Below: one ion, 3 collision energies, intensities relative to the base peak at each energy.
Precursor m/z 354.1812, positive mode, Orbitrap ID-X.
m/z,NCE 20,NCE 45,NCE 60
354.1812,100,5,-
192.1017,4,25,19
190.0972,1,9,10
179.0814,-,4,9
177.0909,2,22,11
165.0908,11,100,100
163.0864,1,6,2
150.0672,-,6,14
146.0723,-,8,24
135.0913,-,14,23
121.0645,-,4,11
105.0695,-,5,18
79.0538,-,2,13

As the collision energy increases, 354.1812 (C20H24N3O3+) gives way to 165.0908 (C10H13O2+) as the dominant ion.
ADDUCT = [M+H]+
FORMULA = C20H23N3O3
SMILES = COc1cc2c(cc1OC)CN(C(=O)c1cc3c(nn1)CCCC3)CC2
